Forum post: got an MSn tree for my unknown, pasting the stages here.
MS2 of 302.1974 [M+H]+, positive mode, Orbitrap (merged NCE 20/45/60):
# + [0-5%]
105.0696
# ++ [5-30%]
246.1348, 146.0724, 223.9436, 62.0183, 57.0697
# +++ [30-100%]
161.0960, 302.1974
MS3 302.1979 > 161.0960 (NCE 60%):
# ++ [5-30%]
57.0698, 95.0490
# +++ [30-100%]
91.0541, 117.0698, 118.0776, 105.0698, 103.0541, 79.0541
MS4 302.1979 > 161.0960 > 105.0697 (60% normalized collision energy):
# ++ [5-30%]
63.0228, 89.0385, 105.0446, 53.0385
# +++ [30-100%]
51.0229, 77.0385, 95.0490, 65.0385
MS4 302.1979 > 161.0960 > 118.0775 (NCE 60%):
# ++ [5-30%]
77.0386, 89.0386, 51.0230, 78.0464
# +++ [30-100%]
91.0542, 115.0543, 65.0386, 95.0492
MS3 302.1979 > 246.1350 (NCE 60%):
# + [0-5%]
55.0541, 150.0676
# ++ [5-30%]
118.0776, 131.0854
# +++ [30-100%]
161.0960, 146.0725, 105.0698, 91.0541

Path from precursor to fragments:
C16H24N5O+ -(C5H11N5)-> C11H13O+ -(C3H4O)-> C8H9+
C16H24N5O+ -(C5H11N5)-> C11H13O+ -(C2H3O)-> C9H10+
C16H24N5O+ -(C4H8)-> C12H16N5O+
Question: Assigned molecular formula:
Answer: C16H23N5O
Question: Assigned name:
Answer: 4-tert-butyl-N-(2-butyl-2H-tetrazol-5-yl)benzamide
Question: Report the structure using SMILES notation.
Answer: c1(C(C)(C)C)ccc(C(=O)Nc2nnn(CCCC)n2)cc1
